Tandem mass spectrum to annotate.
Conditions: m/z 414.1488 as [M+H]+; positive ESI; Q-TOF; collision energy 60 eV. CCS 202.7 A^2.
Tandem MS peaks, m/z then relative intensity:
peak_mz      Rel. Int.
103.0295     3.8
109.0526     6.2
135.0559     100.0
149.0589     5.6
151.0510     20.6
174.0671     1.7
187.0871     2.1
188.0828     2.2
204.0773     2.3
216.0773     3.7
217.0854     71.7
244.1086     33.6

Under [M+H]+, neutral M equals 414.1488 - 1.0073 = 413.1415 Da.
Formula: C21H23N3O4S, +1.4 ppm, RDBE 12 (one of 158 candidates at 10 ppm).
Assigned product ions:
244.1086 C13H14N3O2+, loss of C8H10O2S
216.0773 C11H10N3O2+, loss of C10H14O2S
135.0559 C7H7N2O+, loss of C14H17NO3S
109.0526 C6H7NO+, loss of C15H17N2O3S
Pieces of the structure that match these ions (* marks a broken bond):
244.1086 *C1(c2nc(-c3ccnc(OC)c3)no2)CCCC1
135.0559 *c1noc(C2(*)CCCC2)n1
109.0526 *c1ccnc(OC)c1
The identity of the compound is COc1cc(-c2noc(C3(S(=O)(=O)c4cc(C)ccc4C)CCCC3)n2)ccn1, formula C21H23N3O4S.
